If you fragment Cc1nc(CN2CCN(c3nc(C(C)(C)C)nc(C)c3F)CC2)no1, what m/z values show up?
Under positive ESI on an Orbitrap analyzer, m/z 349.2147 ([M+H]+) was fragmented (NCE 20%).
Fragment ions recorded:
strong (>30%): 349.214
medium (5-30%): 210.140 265.182
weak (<5%): 82.065 184.124
